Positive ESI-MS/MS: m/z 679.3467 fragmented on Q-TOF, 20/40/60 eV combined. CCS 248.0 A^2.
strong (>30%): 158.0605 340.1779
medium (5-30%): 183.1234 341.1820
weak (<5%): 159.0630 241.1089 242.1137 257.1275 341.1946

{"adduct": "[2M+H]+", "precursor_ion": "C36H43N10O4+", "formula": "C18H21N5O2", "groups": "amide, methoxy, benzene ring, indole, pyrrolidine", "smiles": "COC1CC(c2nncn2C)N(C(=O)c2cc3ccc(C)cc3[nH]2)C1"}
